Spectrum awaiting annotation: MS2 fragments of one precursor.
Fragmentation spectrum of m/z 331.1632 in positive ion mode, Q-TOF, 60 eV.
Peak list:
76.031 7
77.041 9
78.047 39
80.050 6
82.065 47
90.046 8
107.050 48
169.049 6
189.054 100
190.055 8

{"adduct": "[M+H]+", "fragments": "90.046 C7H6+, 82.065 C5H8N+, 78.047 C6H6+", "formula": "C16H21F3N2O2", "smiles": "O=C(CC1CCNCC1)NCc1ccc(OCC(F)(F)F)cc1"}
